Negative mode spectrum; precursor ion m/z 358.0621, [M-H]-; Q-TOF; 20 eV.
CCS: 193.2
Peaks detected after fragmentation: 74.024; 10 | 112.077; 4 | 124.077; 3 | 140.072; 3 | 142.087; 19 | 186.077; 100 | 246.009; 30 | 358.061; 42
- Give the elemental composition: C16H19Cl2NO4
- Structure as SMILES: O=C(O)CN(CCc1ccc(Cl)cc1Cl)C(=O)CC1CCOC1
